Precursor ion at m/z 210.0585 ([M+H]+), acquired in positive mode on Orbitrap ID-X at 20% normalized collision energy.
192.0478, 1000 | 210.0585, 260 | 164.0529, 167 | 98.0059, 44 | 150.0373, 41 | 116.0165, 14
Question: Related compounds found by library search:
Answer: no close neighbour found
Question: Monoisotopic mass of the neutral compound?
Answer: 209.0510
Question: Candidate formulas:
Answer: C10H11NO2S (+0.8 ppm), C7H12FNO3S (-4.6 ppm), C5H12ClN5S (+4.9 ppm); 4 CHNOPSFCl formulas within 5 ppm
Question: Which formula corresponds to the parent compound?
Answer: C10H11NO2S
Question: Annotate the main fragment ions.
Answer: 192.0478 C10H10NOS+; 164.0529 C9H10NS+; 98.0059 C4H4NS+
Question: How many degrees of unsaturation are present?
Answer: 6
Question: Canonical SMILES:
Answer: O=C(O)C1C2CCC1(c1cscn1)C2
